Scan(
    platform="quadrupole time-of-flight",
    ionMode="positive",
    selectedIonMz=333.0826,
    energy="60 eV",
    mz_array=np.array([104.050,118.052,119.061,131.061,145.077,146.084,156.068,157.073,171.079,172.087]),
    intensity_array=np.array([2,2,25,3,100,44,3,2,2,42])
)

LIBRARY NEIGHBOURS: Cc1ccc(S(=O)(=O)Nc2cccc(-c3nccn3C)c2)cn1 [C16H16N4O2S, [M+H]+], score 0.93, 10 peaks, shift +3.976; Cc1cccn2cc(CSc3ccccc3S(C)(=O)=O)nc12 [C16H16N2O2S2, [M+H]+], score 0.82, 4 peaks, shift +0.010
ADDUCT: [M+H]+
FORMULA: C15H13FN4O2S
FRAGMENTS: 172.087 C10H10N3+, 156.068 C10H8N2+, 145.077 C9H9N2+
RDBE: 11
SMILES: c1(-c2cccc(NS(=O)(=O)c3cncc(F)c3)c2)nccn1C
